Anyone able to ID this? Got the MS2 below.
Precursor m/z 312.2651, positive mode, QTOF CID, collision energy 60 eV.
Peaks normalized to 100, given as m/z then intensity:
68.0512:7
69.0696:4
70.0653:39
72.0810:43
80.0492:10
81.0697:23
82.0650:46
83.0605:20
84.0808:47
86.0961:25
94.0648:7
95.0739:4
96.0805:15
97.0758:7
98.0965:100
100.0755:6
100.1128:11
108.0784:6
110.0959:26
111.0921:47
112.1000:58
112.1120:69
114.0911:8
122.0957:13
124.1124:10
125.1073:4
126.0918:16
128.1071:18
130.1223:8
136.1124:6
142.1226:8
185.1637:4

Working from [M+H]+: M = 312.2651 - 1.0073 = 311.2578 Da.
Mass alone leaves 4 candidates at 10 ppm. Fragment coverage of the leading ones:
C17H33N3O2 +1.8 ppm, 98%
C10H30FN9O +6.7 ppm, 13%
C12H31F2N7 -9.9 ppm, 13%
Fragment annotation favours C17H33N3O2, with a +1.8 ppm error and RDBE of 3.
Fragments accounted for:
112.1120 C7H14N+, loss of C10H20N2O2
112.1000 C6H12N2+, loss of C11H22NO2
111.0921 C6H11N2+, loss of C11H23NO2
98.0965 C6H12N+, loss of C11H22N2O2
84.0808 C5H10N+, loss of C12H24N2O2; tetrahydropyridinium (piperidine type)
82.0650 C5H8N+, loss of C12H26N2O2
72.0810 C4H10N+, loss of C13H24N2O2
Observed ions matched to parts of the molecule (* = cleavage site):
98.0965 *N1CCCC(C)C1
84.0808 *C1CCCN(*)C1
82.0650 *C1CCCN(*)C1
Hence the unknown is CC1CCCN(C(=O)CN2CCCN(CC(C)(C)O)CC2)C1, corresponding to C17H33N3O2.
